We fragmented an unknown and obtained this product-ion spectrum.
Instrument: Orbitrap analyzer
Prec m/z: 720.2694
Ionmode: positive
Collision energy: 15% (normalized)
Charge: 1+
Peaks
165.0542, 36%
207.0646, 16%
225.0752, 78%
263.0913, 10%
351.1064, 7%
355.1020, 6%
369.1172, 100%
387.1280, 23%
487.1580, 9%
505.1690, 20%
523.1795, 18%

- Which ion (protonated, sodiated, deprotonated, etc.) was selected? [M+NH4]+
- Theoretical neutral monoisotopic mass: 702.2371
- Proposed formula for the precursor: C31H46NO18+
- Major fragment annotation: 505.1690 C25H29O11+, 387.1280 C17H23O10+, 369.1172 C17H21O9+, 225.0752 C11H13O5+, 165.0542 C9H9O3+
- What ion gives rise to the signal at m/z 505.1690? C25H29O11+
- Neutral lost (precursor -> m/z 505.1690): C6H17NO7
- Write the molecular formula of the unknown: C31H42O18
- double_bond_equivalents: 11
- What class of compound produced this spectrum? Saccharolipids
- Metabolite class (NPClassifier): Terpenoids / Monoterpenoids / Secoiridoid monoterpenoids
- What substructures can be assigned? ester; phenol; alcohol; methoxy; glycoside; benzene ring
- In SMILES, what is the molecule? CC=C1C(OC2OC(CO)C(O)C(O)C2O)OC=C(C(=O)OC)C1CC(=O)OCC1OC(OCCc2ccc(O)c(O)c2)C(O)C(O)C1O
- Substance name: Neonuezhenide
- Natural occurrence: Ligustrum lucidum, Ligustrum japonicum
